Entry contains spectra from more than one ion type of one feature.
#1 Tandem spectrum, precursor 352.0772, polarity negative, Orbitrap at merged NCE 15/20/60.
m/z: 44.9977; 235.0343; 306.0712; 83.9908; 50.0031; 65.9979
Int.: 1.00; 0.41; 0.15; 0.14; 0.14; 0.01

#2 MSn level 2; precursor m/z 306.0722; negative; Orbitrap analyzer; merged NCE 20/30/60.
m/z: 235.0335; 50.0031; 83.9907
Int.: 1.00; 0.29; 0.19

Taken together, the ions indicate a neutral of 307.0790 from 352.0772 as [M+HCOO]-; 307.0795 from 306.0722 as [M-H]-.
formula: C14H14FN3O2S
fragments: from the [M+HCOO]- precursor, 306.0712 C14H13FN3O2S-; 235.0343 C11H8FN2OS-; 83.9908 C3H2NS-
smiles: CCNC(=O)c1nc(C(=O)NCc2ccccc2F)cs1
